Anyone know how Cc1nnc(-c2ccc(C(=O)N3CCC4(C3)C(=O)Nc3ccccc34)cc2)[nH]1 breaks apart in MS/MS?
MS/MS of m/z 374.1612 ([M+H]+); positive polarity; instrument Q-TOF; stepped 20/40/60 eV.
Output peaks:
mz,intensity
186.0677,100
158.0720,39
374.1620,12
117.0454,6
90.0345,4
131.0612,2
Ion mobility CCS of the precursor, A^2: 195.2
